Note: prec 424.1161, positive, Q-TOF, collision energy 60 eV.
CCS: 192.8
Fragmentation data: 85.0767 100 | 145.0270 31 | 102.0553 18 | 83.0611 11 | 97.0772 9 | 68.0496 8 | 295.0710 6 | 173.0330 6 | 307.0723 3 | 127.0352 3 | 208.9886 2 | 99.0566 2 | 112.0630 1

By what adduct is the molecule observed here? [M+H]+
Empirical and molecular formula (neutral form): C16H20F3N3O5S
What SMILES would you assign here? CCOC(=O)NCC(=O)N1CCN(S(=O)(=O)c2cccc(C(F)(F)F)c2)CC1
